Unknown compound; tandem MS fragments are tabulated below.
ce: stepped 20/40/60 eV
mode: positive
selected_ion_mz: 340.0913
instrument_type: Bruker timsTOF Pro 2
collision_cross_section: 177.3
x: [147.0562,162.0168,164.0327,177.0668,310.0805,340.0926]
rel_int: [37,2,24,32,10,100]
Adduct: [M+H]+
Neutral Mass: 339.0831
Precursor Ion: C15H13F3N3O3+
Fragments: 310.0805 C14H11F3N3O2+, 164.0327 C6H5F3NO+
Formula: C15H12F3N3O3
Groups: amide, pyridine, trifluoromethyl
Name: N-{5H,7H,8H-pyrano[4,3-b]pyridin-3-yl}-5-(trifluoromethoxy)pyridine-2-carboxamide
Smiles: O=C(Nc1cnc2c(c1)COCC2)c1ccc(OC(F)(F)F)cn1
